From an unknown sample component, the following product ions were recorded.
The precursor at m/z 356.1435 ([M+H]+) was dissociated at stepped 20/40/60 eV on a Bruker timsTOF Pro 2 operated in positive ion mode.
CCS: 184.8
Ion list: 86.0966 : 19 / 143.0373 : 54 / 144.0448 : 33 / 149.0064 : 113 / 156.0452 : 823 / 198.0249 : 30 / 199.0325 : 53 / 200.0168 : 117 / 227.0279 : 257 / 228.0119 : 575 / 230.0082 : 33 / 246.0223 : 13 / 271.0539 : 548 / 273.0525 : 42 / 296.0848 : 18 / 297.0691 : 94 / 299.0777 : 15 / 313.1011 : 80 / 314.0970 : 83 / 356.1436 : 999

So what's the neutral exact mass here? 355.1354. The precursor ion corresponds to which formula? C19H22N3O2S+. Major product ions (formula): 314.0970 C16H16N3O2S+; 313.1011 C17H17N2O2S+; 297.0691 C16H13N2O2S+; 271.0539 C14H11N2O2S+; 228.0119 C12H6NO2S+; 227.0279 C12H7N2OS+; 200.0168 C11H6NOS+; 199.0325 C11H7N2S+. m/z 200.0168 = C11H6NOS+. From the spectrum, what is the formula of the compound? C19H21N3O2S. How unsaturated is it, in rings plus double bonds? 11. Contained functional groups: amide, tertiary amine, benzene ring, piperazine, furan, thiazole. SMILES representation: N1(C(=O)c2csc(-c3cc4ccccc4o3)n2)CCN(C(C)C)CC1.
